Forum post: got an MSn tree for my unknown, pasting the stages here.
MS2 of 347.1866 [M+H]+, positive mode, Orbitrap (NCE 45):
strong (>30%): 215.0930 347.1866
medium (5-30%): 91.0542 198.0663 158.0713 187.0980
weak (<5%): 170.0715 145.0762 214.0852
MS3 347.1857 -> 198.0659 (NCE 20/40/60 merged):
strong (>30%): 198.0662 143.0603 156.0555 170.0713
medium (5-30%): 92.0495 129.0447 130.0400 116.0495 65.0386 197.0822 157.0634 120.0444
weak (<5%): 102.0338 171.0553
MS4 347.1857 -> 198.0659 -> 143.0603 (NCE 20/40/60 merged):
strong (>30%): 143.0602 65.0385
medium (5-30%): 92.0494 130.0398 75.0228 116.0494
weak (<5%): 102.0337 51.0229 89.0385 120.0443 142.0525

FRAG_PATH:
C21H23N4O+ -(C10H15N)-> C11H8N3O+ -(C2HNO)-> C9H7N2+
Q: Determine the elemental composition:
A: C21H22N4O
Q: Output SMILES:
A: CC(CCc1ccccc1)N1CC(O)=C(c2nc3ccccc3[nH]2)C1=N
